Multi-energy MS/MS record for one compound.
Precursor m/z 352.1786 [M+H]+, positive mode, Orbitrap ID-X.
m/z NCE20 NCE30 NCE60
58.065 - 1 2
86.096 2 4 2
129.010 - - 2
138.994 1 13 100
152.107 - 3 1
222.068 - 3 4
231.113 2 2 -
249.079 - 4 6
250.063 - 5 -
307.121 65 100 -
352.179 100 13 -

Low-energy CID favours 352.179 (C18H27ClN3O2+), whereas high-energy CID favours 138.994 (C7H4ClO+).
fragments	307.121 C16H20ClN2O2+; 138.994 C7H4ClO+
formula	C18H26ClN3O2
smiles	O=C(c1ccccc1Cl)N1CCC(C(=O)NCCCN(C)C)CC1
